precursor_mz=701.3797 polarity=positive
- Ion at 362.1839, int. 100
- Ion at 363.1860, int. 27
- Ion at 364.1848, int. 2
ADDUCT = [2M+Na]+
FORMULA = C20H25N3O2
PRECURSOR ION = C40H50N6NaO4+
INSTRUMENT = Bruker timsTOF Pro 2
COLLISION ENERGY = stepped 20/40/60 eV
CCS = 258.2
